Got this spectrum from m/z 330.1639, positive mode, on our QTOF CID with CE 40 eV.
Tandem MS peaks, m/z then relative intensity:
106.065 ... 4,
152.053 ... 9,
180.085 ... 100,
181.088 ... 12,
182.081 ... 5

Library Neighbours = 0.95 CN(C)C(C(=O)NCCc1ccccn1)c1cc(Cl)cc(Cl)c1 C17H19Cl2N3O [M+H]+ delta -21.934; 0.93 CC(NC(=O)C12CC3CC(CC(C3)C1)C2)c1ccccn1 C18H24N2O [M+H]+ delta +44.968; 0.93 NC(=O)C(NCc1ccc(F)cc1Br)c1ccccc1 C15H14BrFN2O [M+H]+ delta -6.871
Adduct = [M+H]+
Formula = C18H23N3OS
Precursor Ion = C18H24N3OS+
Smiles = n1c(CCCNC(C(N)=O)c2ccccc2)sc2c1CCCC2
